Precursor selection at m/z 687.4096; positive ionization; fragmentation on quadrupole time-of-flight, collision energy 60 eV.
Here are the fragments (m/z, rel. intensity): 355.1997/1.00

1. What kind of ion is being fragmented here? [2M+Na]+
2. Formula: C19H28N2O3
3. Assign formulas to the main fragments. 355.1997 C19H28N2NaO3+
